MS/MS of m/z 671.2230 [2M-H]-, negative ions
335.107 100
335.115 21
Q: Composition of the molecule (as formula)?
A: C16H18ClFN4O
Q: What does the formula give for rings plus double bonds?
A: 9
Q: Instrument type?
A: Bruker timsTOF Pro 2
Q: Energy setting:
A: 20 eV
Q: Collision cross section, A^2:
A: 246.9
